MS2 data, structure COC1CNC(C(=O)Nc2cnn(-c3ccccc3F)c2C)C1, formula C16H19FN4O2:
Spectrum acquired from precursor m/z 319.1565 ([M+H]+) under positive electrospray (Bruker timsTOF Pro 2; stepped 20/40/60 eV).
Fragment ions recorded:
(132.0810, 100) (192.0937, 92) (100.0760, 67) (68.0497, 57) (174.0921, 34) (175.0668, 28) (319.1562, 26) (148.0552, 12) (216.1023, 12) (136.0563, 10) (105.0702, 7) (81.0447, 4)
